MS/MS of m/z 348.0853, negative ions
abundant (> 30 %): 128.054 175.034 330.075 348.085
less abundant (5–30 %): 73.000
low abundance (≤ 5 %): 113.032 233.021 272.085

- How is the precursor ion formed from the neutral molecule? [M-H]-
- Monoisotopic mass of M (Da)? 349.0919
- Possible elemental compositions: C16H19N3O2S2 (+2.0 ppm), C13H23ClF3NS2 (+3.8 ppm), C16H14ClF2N5 (+5.7 ppm), C8H18ClF2N7O2S (+7.6 ppm); 95 CHNOPSFCl formulas within 10 ppm
- what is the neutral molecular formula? C16H19N3O2S2
- From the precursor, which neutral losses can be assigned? H2O (water) to 330.075
- Can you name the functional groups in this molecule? urea; benzene ring
- Give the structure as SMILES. CC1(C)CN(C(=O)Nc2cc(-c3ccccc3)ns2)CCS1=O
- Instrument: Bruker timsTOF Pro 2
- CE: 20/40/60 eV combined
- Collision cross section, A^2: 187.2
